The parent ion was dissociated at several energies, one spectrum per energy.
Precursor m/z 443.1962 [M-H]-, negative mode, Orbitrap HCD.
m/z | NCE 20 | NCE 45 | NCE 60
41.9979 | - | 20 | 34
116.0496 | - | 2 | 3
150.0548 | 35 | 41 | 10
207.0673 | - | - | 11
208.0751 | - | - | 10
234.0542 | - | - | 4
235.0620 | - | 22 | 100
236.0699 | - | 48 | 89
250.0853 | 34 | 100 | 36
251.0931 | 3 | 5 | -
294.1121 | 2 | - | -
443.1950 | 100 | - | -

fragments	250.0853 C16H12NO2-; 150.0548 C8H8NO2-; 41.9979 CNO-
formula	C27H28N2O4
smiles	CCOc1ccc(C(CNC(=O)c2ccc(OC)cc2)c2c[nH]c3ccccc23)cc1OC
